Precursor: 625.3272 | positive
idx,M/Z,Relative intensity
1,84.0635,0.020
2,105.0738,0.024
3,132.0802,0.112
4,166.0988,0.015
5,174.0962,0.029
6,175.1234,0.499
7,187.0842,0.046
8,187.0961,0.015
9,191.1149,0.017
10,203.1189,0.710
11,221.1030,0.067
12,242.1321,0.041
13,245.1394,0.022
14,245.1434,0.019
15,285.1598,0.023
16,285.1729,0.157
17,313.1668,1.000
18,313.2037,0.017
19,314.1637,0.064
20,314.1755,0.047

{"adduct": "[2M+H]+", "formula": "C17H20N4O2", "smiles": "Cc1ccccc1C1C(=O)NCCN1Cc1noc(C2CC2)n1", "instrument": "Bruker timsTOF Pro 2", "collision_energy": "stepped 20/40/60 eV", "ccs": "252.2"}
